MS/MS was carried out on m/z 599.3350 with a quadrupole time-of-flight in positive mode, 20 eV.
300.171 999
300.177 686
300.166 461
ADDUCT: [2M+H]+
FORMULA: C17H21N3O2
FRAGMENTS: 300.171 C17H22N3O2+
